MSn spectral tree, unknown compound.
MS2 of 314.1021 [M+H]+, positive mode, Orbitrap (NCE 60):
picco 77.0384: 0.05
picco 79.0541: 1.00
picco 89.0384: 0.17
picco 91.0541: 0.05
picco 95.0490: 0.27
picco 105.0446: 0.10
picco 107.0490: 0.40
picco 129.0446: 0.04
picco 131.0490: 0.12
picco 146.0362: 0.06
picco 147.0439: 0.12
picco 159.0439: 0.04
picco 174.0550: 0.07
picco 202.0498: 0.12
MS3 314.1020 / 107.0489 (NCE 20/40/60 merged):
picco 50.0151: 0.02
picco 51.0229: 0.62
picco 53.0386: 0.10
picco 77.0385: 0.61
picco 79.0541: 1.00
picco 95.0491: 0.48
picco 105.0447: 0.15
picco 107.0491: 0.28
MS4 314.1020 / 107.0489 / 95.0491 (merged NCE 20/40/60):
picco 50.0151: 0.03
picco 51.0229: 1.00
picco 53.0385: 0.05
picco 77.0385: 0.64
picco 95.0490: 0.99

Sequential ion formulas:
C17H16NO5+, minus C10H9NO4 gives C7H7O+, minus C gives C6H7O+
1. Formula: C17H15NO5
2. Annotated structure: O=C(NCCC(O)c1ccco1)c1cc(=O)c2ccccc2o1
